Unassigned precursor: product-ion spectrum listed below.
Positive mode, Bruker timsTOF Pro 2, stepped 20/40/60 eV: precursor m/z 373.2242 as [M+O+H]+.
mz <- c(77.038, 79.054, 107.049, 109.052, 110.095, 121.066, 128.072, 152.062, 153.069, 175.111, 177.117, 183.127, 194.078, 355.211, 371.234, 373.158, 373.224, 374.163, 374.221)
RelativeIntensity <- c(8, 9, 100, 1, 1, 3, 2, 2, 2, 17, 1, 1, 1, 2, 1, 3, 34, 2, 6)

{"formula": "C20H28N4O2", "groups": "methoxy; tertiary amine; benzene ring; pyrrolidine", "smiles": "COC1CN(Cc2ccccc2OC2CCCC2)CC1c1cn(C)nn1"}
